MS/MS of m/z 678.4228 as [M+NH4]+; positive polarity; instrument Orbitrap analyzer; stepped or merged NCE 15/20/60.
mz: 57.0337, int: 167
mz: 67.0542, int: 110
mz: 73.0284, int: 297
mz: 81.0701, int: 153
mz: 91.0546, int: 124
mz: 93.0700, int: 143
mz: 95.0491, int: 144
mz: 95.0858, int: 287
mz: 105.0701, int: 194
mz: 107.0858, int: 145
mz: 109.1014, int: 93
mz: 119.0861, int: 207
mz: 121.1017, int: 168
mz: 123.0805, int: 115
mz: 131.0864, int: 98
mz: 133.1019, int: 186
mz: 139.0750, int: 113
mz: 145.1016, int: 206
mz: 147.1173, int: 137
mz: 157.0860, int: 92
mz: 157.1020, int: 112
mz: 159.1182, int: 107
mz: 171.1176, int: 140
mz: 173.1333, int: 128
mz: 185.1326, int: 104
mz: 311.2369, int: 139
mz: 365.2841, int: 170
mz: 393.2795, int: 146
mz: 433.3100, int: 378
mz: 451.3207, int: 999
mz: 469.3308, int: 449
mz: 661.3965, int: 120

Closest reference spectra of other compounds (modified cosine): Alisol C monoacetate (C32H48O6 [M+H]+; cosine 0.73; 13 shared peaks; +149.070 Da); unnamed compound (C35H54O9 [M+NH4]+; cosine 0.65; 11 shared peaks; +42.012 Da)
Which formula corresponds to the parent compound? C37H56O10
NPClassifier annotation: Terpenoids > Triterpenoids > Cycloartane triterpenoids
Propose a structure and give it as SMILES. CC(=O)OC1CC23CC24CCC(OC2OCC(O)C(O)C2O)C(C)(C)C4CCC3C2(C)CC3OC4(CC(C)C3C12C)OCC1(C)OC14
Molecule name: 26-Deoxyactein
